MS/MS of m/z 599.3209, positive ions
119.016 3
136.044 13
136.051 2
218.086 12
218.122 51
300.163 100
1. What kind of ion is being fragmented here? [2M+H]+
2. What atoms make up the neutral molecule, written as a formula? C15H25NO3S
3. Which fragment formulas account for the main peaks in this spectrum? 300.163 C15H26NO3S+, 218.122 C10H20NO2S+, 218.086 C9H16NO3S+, 136.044 C4H10NO2S+
4. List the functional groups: amide; sulfone
5. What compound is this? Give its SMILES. C=CCCC(=O)N(C1CCCCC1)C1CCS(=O)(=O)C1
6. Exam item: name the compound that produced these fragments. N-cyclohexyl-N-(1,1-dioxo-1lambda6-thiolan-3-yl)pent-4-enamide
7. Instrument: Bruker timsTOF Pro 2
8. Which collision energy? stepped 20/40/60 eV
9. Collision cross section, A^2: 243.3
